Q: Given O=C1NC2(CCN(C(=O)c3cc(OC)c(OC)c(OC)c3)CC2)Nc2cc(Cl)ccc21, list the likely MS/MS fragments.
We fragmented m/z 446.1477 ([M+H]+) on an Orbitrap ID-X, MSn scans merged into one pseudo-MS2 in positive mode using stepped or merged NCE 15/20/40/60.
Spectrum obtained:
tall, over 30% | 218.0367 [C12H9ClNO+] 235.0632 [C12H12ClN2O+]
medium, 5 to 30% | 102.0462 154.0649 [C11H8N+] 155.0727 [C11H9N+] 162.0103 [C9H5ClN+] 183.0677 [C9H12ClN2+] 190.0416 [C11H9ClN+]
short, up to 5% | 127.0414 [C9H5N+] 129.0445 [C8H5N2+] 138.0103 [C7H5ClN+] 154.0052 [C7H5ClNO+] 180.0209 [C9H7ClNO+] 182.0599 [C12H8NO+] 195.0650 [C10H11O4+] 201.0339 206.0367 [C11H9ClNO+] 217.0289 236.0472 446.1474 [C22H25ClN3O5+]
